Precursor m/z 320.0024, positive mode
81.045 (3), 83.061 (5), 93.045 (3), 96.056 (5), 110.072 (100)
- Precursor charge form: [M+H]+
- Mass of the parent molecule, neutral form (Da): 318.9949
- What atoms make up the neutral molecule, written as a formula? C11H11Cl2N3O2S
- Major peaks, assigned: 110.072 C5H8N3+; 96.056 C4H6N3+; 83.061 C4H7N2+
- Structure, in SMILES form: Cc1cc(NS(=O)(=O)c2cccc(Cl)c2Cl)nn1C
- Compound: 2,3-dichloro-N-(1,5-dimethyl-1H-pyrazol-3-yl)benzene-1-sulfonamide
- Which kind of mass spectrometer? Bruker timsTOF Pro 2
- Collision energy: 60 eV
- Collision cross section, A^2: 165.6
